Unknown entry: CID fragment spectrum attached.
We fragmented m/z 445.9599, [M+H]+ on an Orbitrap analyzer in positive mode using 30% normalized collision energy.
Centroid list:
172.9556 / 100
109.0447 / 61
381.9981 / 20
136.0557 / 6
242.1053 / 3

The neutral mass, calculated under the [M+H]+ assumption, is 445.9599 - 1.0073 = 444.9526 Da.
Mass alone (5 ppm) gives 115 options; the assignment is C16H10Cl2FN3O3S2, error +0.4 ppm, RDBE 12.
Assigned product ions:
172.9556 C7H3Cl2O+, loss of C9H8FN3O2S2
109.0447 C7H6F+, loss of C9H5Cl2N3O3S2; fluorobenzyl
Identified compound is 2,4-dichloro-N-{5-[(2-fluorobenzyl)sulfonyl]-1,3,4-thiadiazol-2-yl}benzamide; C16H10Cl2FN3O3S2; O=C(Nc1nnc(S(=O)(=O)Cc2ccccc2F)s1)c1ccc(Cl)cc1Cl
